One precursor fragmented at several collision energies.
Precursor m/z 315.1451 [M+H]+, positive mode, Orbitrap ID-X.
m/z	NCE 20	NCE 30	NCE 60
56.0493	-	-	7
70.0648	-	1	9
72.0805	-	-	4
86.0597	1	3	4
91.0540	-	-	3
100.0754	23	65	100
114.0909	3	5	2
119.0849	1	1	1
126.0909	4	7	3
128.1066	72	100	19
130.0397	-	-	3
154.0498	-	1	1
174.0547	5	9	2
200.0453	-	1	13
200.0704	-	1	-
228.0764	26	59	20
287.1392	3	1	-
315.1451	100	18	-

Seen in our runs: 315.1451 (C16H19N4O3+) tops the low-energy scan, 100.0754 (C5H10NO+) tops the high-energy scan.
What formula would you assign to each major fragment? 228.0764 C12H10N3O2+; 200.0453 C10H6N3O2+; 128.1066 C7H14NO+; 100.0754 C5H10NO+. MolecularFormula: C16H18N4O3. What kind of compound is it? Phenylpropanoids and polyketides / Coumarins and derivatives. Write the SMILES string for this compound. O=c1oc2ccccc2c2c1nnn2CCCN1CCOCC1.
